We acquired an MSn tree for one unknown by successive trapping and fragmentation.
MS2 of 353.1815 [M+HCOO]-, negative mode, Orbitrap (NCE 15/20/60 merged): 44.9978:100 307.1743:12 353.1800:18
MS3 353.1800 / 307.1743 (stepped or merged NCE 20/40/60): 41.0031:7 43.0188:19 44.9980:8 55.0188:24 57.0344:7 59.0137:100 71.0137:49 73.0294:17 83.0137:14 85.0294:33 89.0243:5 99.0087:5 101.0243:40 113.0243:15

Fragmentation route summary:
C15H29O9-, minus CH2O2 gives C14H27O7-
Which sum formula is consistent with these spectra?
C14H28O7
Report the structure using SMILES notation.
CC(C)CCC(O)CCOC1OC(CO)C(O)C(O)C1O
What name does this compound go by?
(2R,3S,4S,5R,6R)-2-(hydroxymethyl)-6-(3-hydroxy-6-methylheptoxy)oxane-3,4,5-triol
